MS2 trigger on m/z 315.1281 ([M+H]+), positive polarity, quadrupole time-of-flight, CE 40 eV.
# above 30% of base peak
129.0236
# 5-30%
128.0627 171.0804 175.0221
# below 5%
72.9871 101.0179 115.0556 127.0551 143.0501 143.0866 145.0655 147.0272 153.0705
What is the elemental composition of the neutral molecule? C16H18N4OS
SMILES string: CC(C)n1nnnc1SCCOc1cccc2ccccc12
